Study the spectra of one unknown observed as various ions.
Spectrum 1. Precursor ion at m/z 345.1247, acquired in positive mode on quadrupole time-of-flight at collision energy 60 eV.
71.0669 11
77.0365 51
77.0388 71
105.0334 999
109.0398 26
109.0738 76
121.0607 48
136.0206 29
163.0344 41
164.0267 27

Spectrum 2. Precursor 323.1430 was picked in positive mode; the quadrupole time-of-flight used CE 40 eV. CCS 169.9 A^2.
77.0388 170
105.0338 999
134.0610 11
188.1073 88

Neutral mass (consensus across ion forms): 322.1355 from 345.1247 as [M+Na]+; 322.1357 from 323.1430 as [M+H]+
Elemental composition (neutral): C16H22N2O3S. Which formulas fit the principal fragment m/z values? from the [M+Na]+ precursor, 105.0334 C7H5O+, 77.0388 C6H5+. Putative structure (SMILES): O=C(c1ccccc1)N1CCCC(S(=O)(=O)N2CCCC2)C1.
